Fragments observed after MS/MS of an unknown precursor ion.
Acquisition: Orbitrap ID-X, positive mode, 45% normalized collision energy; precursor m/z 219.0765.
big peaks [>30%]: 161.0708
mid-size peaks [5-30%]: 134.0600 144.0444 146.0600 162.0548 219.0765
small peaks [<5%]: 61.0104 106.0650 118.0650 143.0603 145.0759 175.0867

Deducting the [M+H]+ adduct from the precursor gives 219.0765 - 1.0073 = 218.0692 Da.
A 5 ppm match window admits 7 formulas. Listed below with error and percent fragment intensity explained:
C11H10N2O3 +0.4 ppm, 99%
C9H12F2N2S +1.4 ppm, 7%
C8H11FN2O4 -4.9 ppm, 3%
m/z 161.0708 cannot arise from C9H12F2N2S, but from C11H10N2O3 it is readily C9H9N2O+.
Result: C11H10N2O3 explains the most MS/MS signal at +0.4 ppm, RDBE 8.
The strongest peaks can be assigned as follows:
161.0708 C9H9N2O+, loss of C2H2O2
144.0444 C9H6NO+, loss of C2H5NO2
143.0603 C9H7N2+, loss of C2H4O3
Observed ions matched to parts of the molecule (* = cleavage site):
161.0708 *n1cnc2c(C)cccc2c1=O
So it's Cc1cccc2c(=O)n(CC(=O)O)cnc12, which fits C11H10N2O3.
